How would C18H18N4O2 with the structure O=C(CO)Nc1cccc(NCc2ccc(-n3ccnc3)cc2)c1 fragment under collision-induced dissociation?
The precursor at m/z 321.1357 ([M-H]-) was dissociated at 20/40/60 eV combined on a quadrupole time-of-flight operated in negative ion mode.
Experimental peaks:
	321.1357 (int. 100) C18H17N4O2-
	263.1301 (int. 91) C16H15N4-
	156.0693 (int. 16) C10H8N2-
	106.0540 (int. 15) C6H6N2-
	107.0619 (int. 13) C6H7N2-
	119.0622 (int. 3) C7H7N2-
	155.0606 (int. 2) C10H7N2-
Collision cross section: 192.9
